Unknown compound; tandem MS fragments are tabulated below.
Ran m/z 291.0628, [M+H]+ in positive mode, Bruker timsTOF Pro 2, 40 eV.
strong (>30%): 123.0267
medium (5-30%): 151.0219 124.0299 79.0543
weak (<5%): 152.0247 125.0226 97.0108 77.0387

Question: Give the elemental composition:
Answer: C14H14N2OS2
Question: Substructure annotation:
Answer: amide; thiophene; thiazole
Question: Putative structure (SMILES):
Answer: O=C(Nc1nc(C2CC2)cs1)c1sccc1C1CC1
